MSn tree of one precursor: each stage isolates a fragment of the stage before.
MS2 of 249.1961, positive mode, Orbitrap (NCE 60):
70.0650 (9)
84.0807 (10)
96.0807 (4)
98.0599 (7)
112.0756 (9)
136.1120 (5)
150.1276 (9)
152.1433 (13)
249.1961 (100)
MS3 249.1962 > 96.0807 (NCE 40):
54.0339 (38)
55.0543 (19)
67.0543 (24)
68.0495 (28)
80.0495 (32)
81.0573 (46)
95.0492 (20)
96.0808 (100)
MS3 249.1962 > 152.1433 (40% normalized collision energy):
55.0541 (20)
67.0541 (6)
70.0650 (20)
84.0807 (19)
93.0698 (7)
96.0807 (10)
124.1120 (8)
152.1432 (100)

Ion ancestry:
C15H25N2O+ -(C9H15NO)-> C6H10N+
C15H25N2O+ -(C5H7NO)-> C10H18N+
What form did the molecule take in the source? [M+H]+
Neutral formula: C15H24N2O
Which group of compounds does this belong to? Matrine alkaloids
What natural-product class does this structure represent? Alkaloids; Lysine alkaloids; Quinolizidine alkaloids
Inferred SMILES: O=C1CCCC2C3CCCN4CCCC(CN12)C34
What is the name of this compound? Sophoridine
Which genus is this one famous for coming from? Sophora
